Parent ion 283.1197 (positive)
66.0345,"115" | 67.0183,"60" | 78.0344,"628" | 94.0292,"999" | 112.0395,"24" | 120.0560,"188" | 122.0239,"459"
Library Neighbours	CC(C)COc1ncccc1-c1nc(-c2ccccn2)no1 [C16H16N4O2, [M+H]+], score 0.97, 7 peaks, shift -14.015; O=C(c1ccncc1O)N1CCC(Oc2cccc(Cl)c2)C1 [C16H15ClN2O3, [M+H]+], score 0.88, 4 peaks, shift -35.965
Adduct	[M+H]+
Formula	C15H14N4O2
Precursor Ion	C15H15N4O2+
Fragments	120.0560 C6H6N3+, 94.0292 C5H4NO+, 78.0344 C5H4N+, 66.0345 C4H4N+
Rdbe	11
Groups	pyridine
Smiles	CC(C)Oc1ncccc1-c1nc(-c2ccccn2)no1
Instrument	Bruker timsTOF Pro 2
Collision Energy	60 eV
